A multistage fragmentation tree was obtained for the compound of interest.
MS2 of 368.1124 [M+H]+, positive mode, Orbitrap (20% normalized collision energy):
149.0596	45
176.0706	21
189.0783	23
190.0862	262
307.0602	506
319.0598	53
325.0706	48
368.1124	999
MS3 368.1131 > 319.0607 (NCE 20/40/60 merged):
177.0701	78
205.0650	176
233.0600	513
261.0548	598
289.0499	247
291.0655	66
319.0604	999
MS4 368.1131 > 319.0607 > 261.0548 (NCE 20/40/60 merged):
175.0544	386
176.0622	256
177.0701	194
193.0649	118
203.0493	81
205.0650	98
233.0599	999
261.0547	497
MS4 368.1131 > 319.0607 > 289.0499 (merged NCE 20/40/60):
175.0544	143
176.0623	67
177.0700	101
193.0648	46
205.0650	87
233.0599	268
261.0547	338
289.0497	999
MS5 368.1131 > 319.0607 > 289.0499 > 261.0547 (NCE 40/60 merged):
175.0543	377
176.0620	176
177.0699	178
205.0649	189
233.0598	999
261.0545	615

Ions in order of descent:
C20H18NO6+ -(CH7NO)-> C19H11O5+ -(C2H2O2)-> C17H9O3+
C20H18NO6+ -(CH7NO)-> C19H11O5+ -(CH2O)-> C18H9O4+ -(CO)-> C17H9O3+
- Which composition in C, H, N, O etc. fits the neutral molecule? C20H17NO6
- Inferred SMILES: CN1CCc2cc3c(cc2C1C1OC(=O)c2c1ccc1c2OCO1)OCO3
- What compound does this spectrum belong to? bicuculline
